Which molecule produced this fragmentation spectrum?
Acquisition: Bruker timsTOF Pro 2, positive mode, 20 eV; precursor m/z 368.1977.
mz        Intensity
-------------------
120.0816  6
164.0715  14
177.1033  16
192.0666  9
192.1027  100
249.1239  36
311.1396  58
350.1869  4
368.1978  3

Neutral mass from [M+H]+: 368.1977 - 1.0073 = 367.1904 Da.
46 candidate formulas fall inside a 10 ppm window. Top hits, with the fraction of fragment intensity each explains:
C21H25N3O3 +2.3 ppm, 100%
C16H26ClN7O +4.6 ppm, 100%
C15H26N7O2P +5.1 ppm, 100%
C14H22FN9O2 +6.5 ppm, 100%
Tied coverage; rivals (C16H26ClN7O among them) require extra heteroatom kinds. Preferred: C21H25N3O3, +2.3 ppm, RDBE 11.
Subformula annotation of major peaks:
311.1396 C18H19N2O3+, loss of C3H7N
249.1239 C13H17N2O3+, loss of C8H9N
192.1027 C11H14NO2+, loss of C10H12N2O
192.0666 C10H10NO3+, loss of C11H16N2
177.1033 C10H13N2O+, loss of C11H13NO2
164.0715 C9H10NO2+, loss of C12H16N2O
120.0816 C8H10N+, loss of C13H16N2O3
Which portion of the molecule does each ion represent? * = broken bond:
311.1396 *C(=O)C1CC=CCC1C(=O)NCC(=O)N1CCc2ccccc21
249.1239 *C(=O)CNC(=O)C1CC=CCC1C(=O)NC1CC1
192.1027 *C(=O)C1CC=CCC1C(=O)NC1CC1
192.0666 *C(=O)CNC(=O)C1CC=CCC1C(*)=O
Everything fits N1-cyclopropyl-N2-[2-(2,3-dihydro-1H-indol-1-yl)-2-oxoethyl]cyclohex-4-ene-1,2-dicarboxamide, C21H25N3O3, SMILES c1cccc2c1CCN2C(=O)CNC(=O)C1CC=CCC1C(=O)NC1CC1.
